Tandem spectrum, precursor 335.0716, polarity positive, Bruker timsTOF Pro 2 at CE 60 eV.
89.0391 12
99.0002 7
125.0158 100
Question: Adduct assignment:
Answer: [M+H]+
Question: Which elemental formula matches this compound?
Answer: C17H16Cl2N2O
Question: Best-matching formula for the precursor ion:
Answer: C17H17Cl2N2O+
Question: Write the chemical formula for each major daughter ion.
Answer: 125.0158 C7H6Cl+; 89.0391 C7H5+
Question: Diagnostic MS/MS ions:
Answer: 125.0158 = chlorobenzyl
Question: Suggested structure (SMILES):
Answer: C(Nc1ccc(C(=O)NC2CC2)c(Cl)c1)c1ccccc1Cl
